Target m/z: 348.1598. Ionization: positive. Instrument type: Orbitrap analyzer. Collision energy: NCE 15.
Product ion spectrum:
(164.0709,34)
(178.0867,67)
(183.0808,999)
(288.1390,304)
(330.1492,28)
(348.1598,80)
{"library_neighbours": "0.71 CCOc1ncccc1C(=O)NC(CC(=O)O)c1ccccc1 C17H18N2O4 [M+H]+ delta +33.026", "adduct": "[M+H]+", "formula": "C22H21NO3", "class": "Phenylmethylamines", "smiles": "O=C(O)CCc1ccc(NCc2cccc(Oc3ccccc3)c2)cc1"}
